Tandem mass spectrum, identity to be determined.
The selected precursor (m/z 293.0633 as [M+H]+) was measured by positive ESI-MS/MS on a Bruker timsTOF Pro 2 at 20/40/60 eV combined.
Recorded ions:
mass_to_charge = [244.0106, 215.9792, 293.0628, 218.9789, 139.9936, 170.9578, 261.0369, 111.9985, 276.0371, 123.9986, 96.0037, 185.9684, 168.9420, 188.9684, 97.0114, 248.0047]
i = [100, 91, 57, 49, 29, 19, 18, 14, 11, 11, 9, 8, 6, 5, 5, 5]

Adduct [M+H]+ -> M = 293.0633 - 1.0073 = 292.0560 Da
Considering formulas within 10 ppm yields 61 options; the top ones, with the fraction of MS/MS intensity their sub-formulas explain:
C10H14ClFN4OS -0.2 ppm, 77%
C8H16ClF2N2O3P +1.7 ppm, 81%
C8H10F2N6O2S +2.1 ppm, 90%
C10H16N2O4S2 +3.0 ppm, 99%
C11H15ClFN2O2P +5.7 ppm, 83%
m/z 170.9578 -> C6H3O2S2+ (from C10H16N2O4S2); no match within C8H10F2N6O2S.
Highest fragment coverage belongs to C10H16N2O4S2, which deviates by +3.0 ppm and has RDBE 4.
Fragments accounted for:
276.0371 C10H14NO4S2+, loss of ammonia (H3N)
261.0369 C9H13N2O3S2+, loss of methanol (CH4O)
244.0106 C9H10NO3S2+, loss of CH7NO
218.9789 C7H7O4S2+, loss of C3H10N2
215.9792 C7H6NO3S2+, loss of C3H11NO
170.9578 C6H3O2S2+, loss of C4H14N2O2
139.9936 C6H4O2S+, loss of C4H13N2O2S
123.9986 C6H4OS+, loss of C4H13N2O3S
111.9985 C5H4OS+, loss of C5H13N2O3S
Fragmentation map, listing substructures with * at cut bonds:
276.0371 *CCCNS(=O)(=O)c1c(C)csc1C(=O)OC
261.0369 *C(=O)c1scc(C)c1S(=O)(=O)NCCCN
244.0106 *CCCNS(=O)(=O)c1c(C)csc1C(*)=O
218.9789 *S(=O)(=O)c1c(C)csc1C(=O)OC
Candidate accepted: COC(=O)c1scc(C)c1S(=O)(=O)NCCCN, C10H16N2O4S2.
